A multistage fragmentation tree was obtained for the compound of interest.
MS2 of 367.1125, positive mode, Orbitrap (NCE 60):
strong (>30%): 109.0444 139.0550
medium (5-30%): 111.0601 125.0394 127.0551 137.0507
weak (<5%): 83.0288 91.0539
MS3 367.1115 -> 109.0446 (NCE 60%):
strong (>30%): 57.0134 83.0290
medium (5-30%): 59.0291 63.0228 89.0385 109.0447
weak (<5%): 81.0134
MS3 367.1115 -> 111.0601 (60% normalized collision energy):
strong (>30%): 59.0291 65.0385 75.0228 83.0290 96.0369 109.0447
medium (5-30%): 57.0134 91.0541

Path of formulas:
C17H20FN2O4S+ -(C10H14N2O4S)-> C7H6F+
C17H20FN2O4S+ -(C10H12N2O4S)-> C7H8F+
- The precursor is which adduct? [M+H]+
- Formula: C17H19FN2O4S
- Structural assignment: COc1ccc(Cn2cccc(S(=O)(=O)N3CCCC3)c2=O)cc1F
- Identified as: 1-[(3-FLUORO-4-METHOXYPHENYL)METHYL]-3-(PYRROLIDINE-1-SULFONYL)-1,2-DIHYDROPYRIDIN-2-ONE
